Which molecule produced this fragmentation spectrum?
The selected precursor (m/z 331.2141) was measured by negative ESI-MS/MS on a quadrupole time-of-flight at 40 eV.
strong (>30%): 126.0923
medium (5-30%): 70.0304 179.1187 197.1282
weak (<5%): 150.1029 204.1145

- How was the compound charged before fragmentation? [M-H]-
- What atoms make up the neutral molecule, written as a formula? C18H28N4O2
- Assigned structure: O=C(CCNC(=O)C1CCCCC1)NCc1[nH]nc2c1CCCC2
- Compound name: 3-(cyclohexylformamido)-N-[(4,5,6,7-tetrahydro-2H-indazol-3-yl)methyl]propanamide
